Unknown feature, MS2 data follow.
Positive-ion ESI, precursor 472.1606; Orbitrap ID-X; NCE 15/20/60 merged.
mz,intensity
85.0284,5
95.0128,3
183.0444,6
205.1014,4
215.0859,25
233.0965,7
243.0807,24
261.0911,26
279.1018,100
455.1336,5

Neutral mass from [M+NH4]+: 472.1606 - 18.0338 = 454.1268 Da.
Accurate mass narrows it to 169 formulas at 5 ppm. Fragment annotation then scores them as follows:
C19H19N8O4P +0.2 ppm, 100%
C20H19ClN8O3 -0.2 ppm, 100%
C24H22O9 +0.9 ppm, 100%
Equal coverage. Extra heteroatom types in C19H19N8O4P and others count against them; C24H22O9 stands (+0.9 ppm, RDBE 14).
Product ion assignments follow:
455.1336 C24H23O9+, loss of ammonia from the adduct (H3N)
279.1018 C18H15O3+, loss of C6H11NO6
261.0911 C18H13O2+, loss of C6H13NO7
243.0807 C18H11O+, loss of C6H15NO8
233.0965 C17H13O+, loss of C7H13NO8
215.0859 C17H11+, loss of C7H15NO9
183.0444 C12H7O2+, loss of C12H19NO7
85.0284 C4H5O2+, loss of C20H21NO7
Observed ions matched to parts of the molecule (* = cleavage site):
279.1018 *Oc1c(-c2ccccc2)cc(O)c(-c2ccccc2)c1O
261.0911 *c1c(-c2ccccc2)cc(O)c(-c2ccccc2)c1O
Q: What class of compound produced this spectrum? Terphenyls
The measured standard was Echoside C (C24H22O9), SMILES O=C(O)C1OC(Oc2c(-c3ccccc3)cc(O)c(-c3ccccc3)c2O)C(O)C(O)C1O.
